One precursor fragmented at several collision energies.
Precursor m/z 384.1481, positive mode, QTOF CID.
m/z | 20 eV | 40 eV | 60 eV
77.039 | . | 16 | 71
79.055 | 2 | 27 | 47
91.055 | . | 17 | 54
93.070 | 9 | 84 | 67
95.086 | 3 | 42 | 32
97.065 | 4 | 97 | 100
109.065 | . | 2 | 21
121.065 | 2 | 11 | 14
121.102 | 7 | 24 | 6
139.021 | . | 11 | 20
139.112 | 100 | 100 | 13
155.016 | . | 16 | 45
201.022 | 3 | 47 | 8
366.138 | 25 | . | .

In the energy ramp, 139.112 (C9H15O+) starts as the base peak and 97.065 (C6H9O+) ends as it.
- Determine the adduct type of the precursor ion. [M+H]+
- For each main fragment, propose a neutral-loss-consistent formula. 366.138 C18H24NO5S+; 201.022 C8H9O4S+; 155.016 C7H7O2S+; 139.112 C9H15O+; 139.021 C7H7OS+; 121.102 C9H13+; 121.065 C8H9O+; 109.065 C7H9O+
- Empirical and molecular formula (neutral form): C18H25NO6S
- Putative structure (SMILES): COc1ccc(S(=O)(=O)NC2C3CCCOC3C2(C)C)c(CC(=O)O)c1
